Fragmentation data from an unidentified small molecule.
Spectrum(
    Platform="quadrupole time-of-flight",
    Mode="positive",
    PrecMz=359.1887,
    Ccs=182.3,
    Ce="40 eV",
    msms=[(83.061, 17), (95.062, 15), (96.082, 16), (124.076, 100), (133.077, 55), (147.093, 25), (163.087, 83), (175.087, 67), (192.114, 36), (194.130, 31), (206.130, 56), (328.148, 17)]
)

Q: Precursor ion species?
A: [M+H]+
Q: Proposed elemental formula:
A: C19H23FN4O2
Q: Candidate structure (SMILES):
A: CN1C(=O)CCC(CNC(=O)Cc2cccc(F)c2)C1c1nccn1C
